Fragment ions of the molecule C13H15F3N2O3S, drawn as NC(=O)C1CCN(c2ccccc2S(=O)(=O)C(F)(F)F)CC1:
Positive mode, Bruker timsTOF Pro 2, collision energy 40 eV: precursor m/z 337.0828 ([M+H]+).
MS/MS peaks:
320.0574	437	C13H13F3NO3S+
292.0616	151	C12H13F3NO2S+
238.0147	702	C8H7F3NO2S+
186.0922	995
169.0889	174	C12H11N+
168.0813	173	C12H10N+
159.1050	999
158.0974	603
144.0815	327
120.0815	243
105.0581	293
104.0506	177
Collision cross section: 161.8
